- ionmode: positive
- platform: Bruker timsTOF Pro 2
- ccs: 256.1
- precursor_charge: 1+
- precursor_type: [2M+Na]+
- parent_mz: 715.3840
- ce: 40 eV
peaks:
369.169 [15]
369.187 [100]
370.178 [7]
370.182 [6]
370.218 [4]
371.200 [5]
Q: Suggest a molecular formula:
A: C16H25F3N4O
